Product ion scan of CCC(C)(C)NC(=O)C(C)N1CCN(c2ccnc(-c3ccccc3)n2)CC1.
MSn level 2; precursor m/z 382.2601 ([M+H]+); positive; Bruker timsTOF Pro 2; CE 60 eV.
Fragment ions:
- intense (> 30 %): 155.0610 [C10H7N2+],156.0687 [C10H8N2+],184.0879 [C11H10N3+],198.1034 [C12H12N3+],224.1191 [C14H14N3+]
- moderate (5–30 %): 95.0605 [C5H7N2+],104.0500,170.0841,171.0907,172.0893,185.0950,200.1187 [C12H14N3+],212.1195 [C13H14N3+],226.1345 [C14H16N3+],239.1303 [C14H15N4+],267.1613 [C16H19N4+]
- faint (≤ 5 %): 128.0500,129.0573,196.0875 [C12H10N3+],241.1450 [C14H17N4+]
